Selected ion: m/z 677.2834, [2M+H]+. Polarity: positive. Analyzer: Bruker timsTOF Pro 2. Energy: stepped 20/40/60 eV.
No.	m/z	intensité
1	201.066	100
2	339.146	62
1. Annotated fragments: 339.146 C18H19N4O3+; 201.066 C11H9N2O2+
2. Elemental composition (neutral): C18H18N4O3
3. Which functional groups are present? amide; benzene ring; pyridine; imidazole
4. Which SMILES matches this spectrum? CN(Cc1cccc(=O)[nH]1)C(=O)c1ccc2c(c1)[nH]c(=O)n2C1CC1
